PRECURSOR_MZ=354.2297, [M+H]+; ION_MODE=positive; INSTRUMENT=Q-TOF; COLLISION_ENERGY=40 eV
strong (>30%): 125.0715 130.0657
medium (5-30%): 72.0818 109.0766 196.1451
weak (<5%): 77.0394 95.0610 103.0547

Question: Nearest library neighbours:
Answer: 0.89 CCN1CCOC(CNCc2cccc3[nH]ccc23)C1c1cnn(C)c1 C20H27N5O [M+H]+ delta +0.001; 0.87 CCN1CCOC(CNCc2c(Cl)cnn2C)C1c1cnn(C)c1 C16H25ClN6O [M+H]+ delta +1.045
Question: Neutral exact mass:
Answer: 353.2216
Question: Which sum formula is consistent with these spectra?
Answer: C20H27N5O
Question: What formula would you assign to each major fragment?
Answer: 196.1451 C10H18N3O+; 130.0657 C9H8N+; 125.0715 C6H9N2O+; 109.0766 C6H9N2+; 72.0818 C4H10N+
Question: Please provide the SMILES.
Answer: CCN1CCOC(CNCc2cccc3cc[nH]c23)C1c1cnn(C)c1
